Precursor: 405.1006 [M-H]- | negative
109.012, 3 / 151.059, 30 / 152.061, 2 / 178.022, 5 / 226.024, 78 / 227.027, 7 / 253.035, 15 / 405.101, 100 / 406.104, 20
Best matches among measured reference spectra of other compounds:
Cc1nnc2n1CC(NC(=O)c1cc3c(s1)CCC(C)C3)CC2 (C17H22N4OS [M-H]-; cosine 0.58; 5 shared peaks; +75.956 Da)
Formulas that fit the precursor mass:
C19H17F3N4OS (+0.9 ppm), C11H13F3N10O4 (+1.3 ppm), C17H19F4N2O3P (+2.3 ppm); 203 CHNOPSFCl formulas within 10 ppm
Which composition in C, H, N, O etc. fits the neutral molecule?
C19H17F3N4OS
Write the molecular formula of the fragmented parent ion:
C19H16F3N4OS-
Best-matching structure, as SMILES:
CC1CCc2sc(C(=O)Nc3ccc(-n4cncn4)cc3C(F)(F)F)cc2C1
Instrument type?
Bruker timsTOF Pro 2
CE:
20/40/60 eV combined
Collision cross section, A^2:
197.8
